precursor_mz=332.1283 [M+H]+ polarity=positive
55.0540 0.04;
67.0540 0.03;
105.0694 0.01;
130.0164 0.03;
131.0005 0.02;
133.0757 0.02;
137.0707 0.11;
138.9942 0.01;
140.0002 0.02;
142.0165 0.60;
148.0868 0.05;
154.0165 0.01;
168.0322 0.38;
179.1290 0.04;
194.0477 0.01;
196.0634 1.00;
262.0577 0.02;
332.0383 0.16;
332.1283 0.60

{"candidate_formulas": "C13H18F5NO3 (+1.0 ppm), C8H16F3N7O4 (-1.7 ppm), C12H26ClNO5S (-3.0 ppm), C16H18ClN5O (+3.1 ppm); 30 CHNOPSFCl formulas within 5 ppm", "formula": "C16H18ClN5O", "smiles": "O=c1ccc(C2CC2)nn1C1CCN(c2ncc(Cl)cn2)CC1", "instrument": "Orbitrap ID-X", "collision_energy": "stepped or merged NCE 20/30/60"}
